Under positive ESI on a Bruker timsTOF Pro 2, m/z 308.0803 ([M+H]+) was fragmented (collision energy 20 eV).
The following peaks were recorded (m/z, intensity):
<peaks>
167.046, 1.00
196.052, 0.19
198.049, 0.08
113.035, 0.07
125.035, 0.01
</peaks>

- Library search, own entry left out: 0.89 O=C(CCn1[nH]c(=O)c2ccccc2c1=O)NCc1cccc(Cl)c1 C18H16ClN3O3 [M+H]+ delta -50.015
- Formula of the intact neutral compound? C14H14ClN3O3
- Formula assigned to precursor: C14H15ClN3O3+
- Annotate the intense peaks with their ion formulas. 196.052 C10H11ClNO+; 167.046 C7H7N2O3+; 113.035 C4H5N2O2+
- Detected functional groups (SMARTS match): amide; benzene ring; aryl chloride
- Structure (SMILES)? Cc1ccc(NC(=O)CCn2[nH]c(=O)ccc2=O)cc1Cl
